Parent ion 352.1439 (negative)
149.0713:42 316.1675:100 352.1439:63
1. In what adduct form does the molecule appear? [M+Cl]-
2. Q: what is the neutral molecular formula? C17H23N3O3
3. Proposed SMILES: CNC(=O)c1cccc(NC(=O)C2(N3CCOCC3)CCC2)c1
4. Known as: N-methyl-3-[1-(morpholin-4-yl)cyclobutaneamido]benzamide
5. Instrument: Orbitrap ID-X
6. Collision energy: stepped or merged NCE 15/20/60
